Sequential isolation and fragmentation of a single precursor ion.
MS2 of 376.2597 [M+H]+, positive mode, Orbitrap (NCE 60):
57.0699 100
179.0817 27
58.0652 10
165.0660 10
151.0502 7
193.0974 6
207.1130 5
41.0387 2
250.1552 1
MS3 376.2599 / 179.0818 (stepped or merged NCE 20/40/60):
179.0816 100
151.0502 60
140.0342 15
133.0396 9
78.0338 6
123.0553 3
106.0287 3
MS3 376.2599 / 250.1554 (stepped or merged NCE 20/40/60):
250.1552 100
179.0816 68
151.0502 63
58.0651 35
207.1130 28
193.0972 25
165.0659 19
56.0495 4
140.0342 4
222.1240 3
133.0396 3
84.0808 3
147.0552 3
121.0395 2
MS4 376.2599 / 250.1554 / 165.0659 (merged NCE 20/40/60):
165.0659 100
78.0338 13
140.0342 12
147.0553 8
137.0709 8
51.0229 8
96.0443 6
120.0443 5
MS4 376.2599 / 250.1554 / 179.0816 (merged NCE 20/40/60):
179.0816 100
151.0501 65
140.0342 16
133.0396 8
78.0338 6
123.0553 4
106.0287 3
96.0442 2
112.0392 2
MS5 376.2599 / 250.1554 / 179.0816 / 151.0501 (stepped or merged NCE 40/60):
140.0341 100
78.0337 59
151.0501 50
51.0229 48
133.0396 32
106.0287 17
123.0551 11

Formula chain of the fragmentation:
C21H34N3O3+, minus C12H23NO gives C9H11N2O2+
C21H34N3O3+, minus C8H14O gives C13H20N3O2+, minus C5H11N gives C8H9N2O2+
C21H34N3O3+, minus C8H14O gives C13H20N3O2+, minus C4H9N gives C9H11N2O2+, minus C2H4 gives C7H7N2O2+
So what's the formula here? C21H33N3O3
Structure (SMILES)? CCOC(=O)c1ccc(N2CCCN(C(=O)C(C)C(CC)CC)CC2)nc1
